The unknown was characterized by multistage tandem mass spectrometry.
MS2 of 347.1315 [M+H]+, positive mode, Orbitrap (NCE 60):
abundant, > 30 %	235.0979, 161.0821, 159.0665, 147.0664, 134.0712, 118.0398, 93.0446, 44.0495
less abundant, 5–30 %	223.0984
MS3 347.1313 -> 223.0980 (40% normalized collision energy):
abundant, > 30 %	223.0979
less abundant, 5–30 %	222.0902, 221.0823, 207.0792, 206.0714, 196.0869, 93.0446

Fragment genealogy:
C17H17F2N4O2+ -(C4H6F2O2)-> C13H11N4+
Question: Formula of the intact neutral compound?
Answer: C17H16F2N4O2
Question: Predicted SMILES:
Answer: FC(F)Oc1cccc(C2CN(c3ncnc4[nH]ccc34)CCO2)c1
Question: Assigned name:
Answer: 2-[3-(difluoromethoxy)phenyl]-4-{7H-pyrrolo[2,3-d]pyrimidin-4-yl}morpholine
